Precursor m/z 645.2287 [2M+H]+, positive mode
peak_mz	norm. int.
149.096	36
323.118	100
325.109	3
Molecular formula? C14H18N4O3S. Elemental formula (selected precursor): C28H37N8O6S2+. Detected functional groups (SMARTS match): amide; thioether; benzene ring. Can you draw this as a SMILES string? CC(C)Oc1ccc(CNC(=O)CSc2n[nH]c(=O)[nH]2)cc1. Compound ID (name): 2-[(5-oxo-4,5-dihydro-1H-1,2,4-triazol-3-yl)sulfanyl]-N-{[4-(propan-2-yloxy)phenyl]methyl}acetamide. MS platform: Bruker timsTOF Pro 2. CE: 20 eV. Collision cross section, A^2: 248.4.
